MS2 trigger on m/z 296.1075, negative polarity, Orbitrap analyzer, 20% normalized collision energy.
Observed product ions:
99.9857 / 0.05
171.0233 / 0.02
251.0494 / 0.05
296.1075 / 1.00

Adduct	[M-H]-
Neutral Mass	297.1147
Formula	C13H19N3O3S
Fragments	251.0494 C11H11N2O3S-; 99.9857 C3H2NOS-
Smiles	c1(C(=O)N2CCCCC2CC(=O)NCC)csc(=O)[nH]1
